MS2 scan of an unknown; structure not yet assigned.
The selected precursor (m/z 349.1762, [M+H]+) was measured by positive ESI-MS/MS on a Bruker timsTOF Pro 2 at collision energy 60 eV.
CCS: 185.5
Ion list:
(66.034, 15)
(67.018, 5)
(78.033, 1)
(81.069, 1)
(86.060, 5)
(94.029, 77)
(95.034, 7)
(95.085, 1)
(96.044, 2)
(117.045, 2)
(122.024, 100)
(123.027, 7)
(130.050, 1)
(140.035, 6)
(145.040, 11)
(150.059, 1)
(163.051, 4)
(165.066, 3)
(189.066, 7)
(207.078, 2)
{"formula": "C18H24N2O5", "rdbe": "8", "groups": "carboxylic acid, amide, pyridine, morpholine", "smiles": "O=C(O)CC1COCCN1C(=O)c1ccnc(OC2CCCCC2)c1"}
